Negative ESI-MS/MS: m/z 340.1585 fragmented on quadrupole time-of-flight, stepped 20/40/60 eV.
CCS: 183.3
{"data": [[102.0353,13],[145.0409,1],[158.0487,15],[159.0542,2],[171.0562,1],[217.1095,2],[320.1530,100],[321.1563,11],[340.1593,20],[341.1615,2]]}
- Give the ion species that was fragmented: [M-H]-
- Major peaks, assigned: 320.1530 C18H18N5O-; 102.0353 C7H4N-
- Give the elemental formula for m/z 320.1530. C18H18N5O-
- Which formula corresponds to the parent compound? C18H20FN5O
- Which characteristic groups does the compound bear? amide; tertiary amine; nitrile; benzene ring; pyrrolidine; pyrazole
- Can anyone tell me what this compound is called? 4-cyano-N-{[(2S,4S)-4-fluoro-1-[(1-methyl-1H-pyrazol-5-yl)methyl]pyrrolidin-2-yl]methyl}benzamide
- Give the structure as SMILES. Cn1nccc1CN1CC(F)CC1CNC(=O)c1ccc(C#N)cc1
